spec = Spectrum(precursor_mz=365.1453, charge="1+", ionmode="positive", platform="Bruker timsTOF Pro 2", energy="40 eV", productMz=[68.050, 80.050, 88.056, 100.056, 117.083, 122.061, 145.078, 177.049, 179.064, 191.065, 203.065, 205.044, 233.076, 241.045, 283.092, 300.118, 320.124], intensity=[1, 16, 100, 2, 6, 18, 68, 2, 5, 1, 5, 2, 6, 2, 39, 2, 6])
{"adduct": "[M+H]+", "neutral_mass": "364.1369", "precursor_ion": "C17H22FN4O2S+", "fragments": "145.078 C6H10FN2O+; 122.061 C7H8NO+; 88.056 C4H7FN+", "formula": "C17H21FN4O2S", "groups": "amide; tertiary amine; nitrile; pyrrolidine; thiophene", "smiles": "N#Cc1c(NC(=O)CCN2CC(F)CC2C(N)=O)sc2c1CCCC2"}
